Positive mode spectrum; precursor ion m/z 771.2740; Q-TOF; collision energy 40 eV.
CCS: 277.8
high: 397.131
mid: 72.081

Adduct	[2M+Na]+
Neutral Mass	374.1413
Formula	C18H22N4O3S
Precursor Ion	C36H44N8NaO6S2+
Fragments	397.131 C18H22N4NaO3S+, 72.081 C4H10N+
Smiles	n1cn(C)c(=O)c2c1CN(S(=O)(=O)c1ccc3c(c1)N(C)CCC3)CC2
